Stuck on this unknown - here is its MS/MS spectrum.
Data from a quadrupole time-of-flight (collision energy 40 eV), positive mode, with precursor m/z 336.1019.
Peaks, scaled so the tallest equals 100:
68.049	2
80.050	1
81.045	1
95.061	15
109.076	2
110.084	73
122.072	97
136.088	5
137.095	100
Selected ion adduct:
[M+H]+
MolecularFormula:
C15H17N3O4S
Predicted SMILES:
COC(=O)c1ccc(S(=O)(=O)Nc2ccc(N(C)C)nc2)cc1
